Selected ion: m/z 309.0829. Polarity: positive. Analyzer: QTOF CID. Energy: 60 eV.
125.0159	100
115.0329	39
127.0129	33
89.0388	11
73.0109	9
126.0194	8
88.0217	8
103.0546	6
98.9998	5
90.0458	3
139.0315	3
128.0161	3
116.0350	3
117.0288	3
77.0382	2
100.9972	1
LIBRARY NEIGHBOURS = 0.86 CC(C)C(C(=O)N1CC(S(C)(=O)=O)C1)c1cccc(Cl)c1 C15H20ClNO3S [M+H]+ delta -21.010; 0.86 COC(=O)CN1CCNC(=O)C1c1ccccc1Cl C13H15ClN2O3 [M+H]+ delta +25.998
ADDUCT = [M+H]+
NEUTRAL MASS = 308.0750
CANDIDATE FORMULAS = C15H17ClN2OS (+2.0 ppm), C6H13F4N6O2P (-5.7 ppm), C17H18Cl2O (+7.0 ppm); 70 CHNOPSFCl formulas within 10 ppm
FORMULA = C15H17ClN2OS
SMILES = Cc1csc(NC(=O)C(c2ccc(Cl)cc2)C(C)C)n1
